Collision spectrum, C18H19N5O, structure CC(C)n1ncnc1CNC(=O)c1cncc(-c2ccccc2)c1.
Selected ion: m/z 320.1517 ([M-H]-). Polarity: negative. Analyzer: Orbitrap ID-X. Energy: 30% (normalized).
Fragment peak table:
# Large [over 30%]
278.105 / 320.152
# Medium [5 to 30%]
68.025 / 83.061 / 98.035 / 154.066 / 197.071
